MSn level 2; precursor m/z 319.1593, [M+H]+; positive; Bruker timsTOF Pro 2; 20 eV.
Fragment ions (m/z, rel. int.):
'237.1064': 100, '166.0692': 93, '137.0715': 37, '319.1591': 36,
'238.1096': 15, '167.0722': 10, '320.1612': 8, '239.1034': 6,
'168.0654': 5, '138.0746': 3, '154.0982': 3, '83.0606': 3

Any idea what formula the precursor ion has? C16H23N4OS+
Determine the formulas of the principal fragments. 237.1064 C12H17N2OS+, 166.0692 C9H12NS+, 137.0715 C7H9N2O+
Q: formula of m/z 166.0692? C9H12NS+
Interpret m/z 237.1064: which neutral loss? C4H6N2
What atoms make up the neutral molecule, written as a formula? C16H22N4OS
functional_groups: amide, pyrazole, thiazole
Identified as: 3-(4-methyl-1H-pyrazol-1-yl)-N-[1-(4,5,6,7-tetrahydro-1,3-benzothiazol-2-yl)ethyl]propanamide
Proposed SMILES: Cc1cnn(CCC(=O)NC(C)c2nc3c(s2)CCCC3)c1
